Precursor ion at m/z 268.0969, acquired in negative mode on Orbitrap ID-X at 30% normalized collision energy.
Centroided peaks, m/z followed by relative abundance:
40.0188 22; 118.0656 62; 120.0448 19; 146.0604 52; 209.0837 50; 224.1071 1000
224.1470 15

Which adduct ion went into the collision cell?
[M-H]-
Predicted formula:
C16H15NO3
SMILES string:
CC(NC(=O)c1ccccc1C(=O)O)c1ccccc1
